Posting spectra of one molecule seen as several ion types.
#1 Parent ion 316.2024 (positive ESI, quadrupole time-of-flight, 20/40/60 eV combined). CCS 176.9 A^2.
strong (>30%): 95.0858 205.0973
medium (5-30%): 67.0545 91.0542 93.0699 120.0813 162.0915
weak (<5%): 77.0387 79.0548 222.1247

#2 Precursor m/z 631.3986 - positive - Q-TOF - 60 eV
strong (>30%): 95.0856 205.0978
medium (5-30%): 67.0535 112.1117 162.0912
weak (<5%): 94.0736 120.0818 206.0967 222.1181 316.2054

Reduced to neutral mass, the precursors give 315.1951 from 316.2024 as [M+H]+; 315.1957 from 631.3986 as [2M+H]+.
formula	C18H25N3O2
fragments	from the [M+H]+ precursor, 205.0973 C11H13N2O2+, 120.0813 C8H10N+, 95.0858 C7H11+, 93.0699 C7H9+, 67.0545 C5H7+
smiles	CC(=O)Nc1ccc(CCNC(=O)NC(C2CC2)C2CC2)cc1
